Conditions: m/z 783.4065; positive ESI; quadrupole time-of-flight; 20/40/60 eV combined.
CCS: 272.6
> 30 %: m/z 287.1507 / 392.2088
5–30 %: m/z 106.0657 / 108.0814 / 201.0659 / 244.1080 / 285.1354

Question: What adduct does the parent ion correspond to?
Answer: [2M+H]+
Question: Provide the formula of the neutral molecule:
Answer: C22H25N5O2
Question: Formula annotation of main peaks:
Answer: 392.2088 C22H26N5O2+, 287.1507 C15H19N4O2+, 285.1354 C15H17N4O2+, 201.0659 C11H9N2O2+, 108.0814 C7H10N+
Question: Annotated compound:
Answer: 1-[3-(2-methoxyphenyl)-1H-pyrazole-5-carbonyl]-4-[1-(pyridin-3-yl)ethyl]piperazine
Question: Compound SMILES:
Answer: COc1ccccc1-c1cc(C(=O)N2CCN(C(C)c3cccnc3)CC2)[nH]n1
